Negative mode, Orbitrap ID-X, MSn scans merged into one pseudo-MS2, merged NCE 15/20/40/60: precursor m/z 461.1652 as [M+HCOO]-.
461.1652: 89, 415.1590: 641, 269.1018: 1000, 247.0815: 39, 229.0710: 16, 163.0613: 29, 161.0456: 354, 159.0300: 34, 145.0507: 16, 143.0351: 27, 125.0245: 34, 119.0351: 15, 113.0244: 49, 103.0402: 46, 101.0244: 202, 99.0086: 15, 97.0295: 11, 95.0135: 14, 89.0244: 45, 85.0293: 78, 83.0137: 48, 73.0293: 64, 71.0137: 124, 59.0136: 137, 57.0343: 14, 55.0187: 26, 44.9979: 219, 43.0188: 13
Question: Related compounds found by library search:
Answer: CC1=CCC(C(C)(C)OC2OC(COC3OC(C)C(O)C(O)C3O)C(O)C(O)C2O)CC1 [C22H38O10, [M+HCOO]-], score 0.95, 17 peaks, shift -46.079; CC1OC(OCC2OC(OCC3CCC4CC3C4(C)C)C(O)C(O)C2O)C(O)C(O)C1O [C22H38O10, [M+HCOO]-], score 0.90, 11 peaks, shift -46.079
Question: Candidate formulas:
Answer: C16H20N10O4 (+0.2 ppm), C13H26F6N4O2S (-2.6 ppm), C19H28O10 (-3.0 ppm), C26H25ClN2O (+3.5 ppm); 76 CHNOPSFCl formulas within 5 ppm
Question: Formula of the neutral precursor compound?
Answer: C19H28O10
Question: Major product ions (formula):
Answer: 415.1590 C19H27O10-, 269.1018 C13H17O6-, 161.0456 C6H9O5-
Question: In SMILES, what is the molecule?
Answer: CC1OC(OCC2OC(OCc3ccccc3)C(O)C(O)C2O)C(O)C(O)C1O
Question: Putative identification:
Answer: hydrangeifolin I
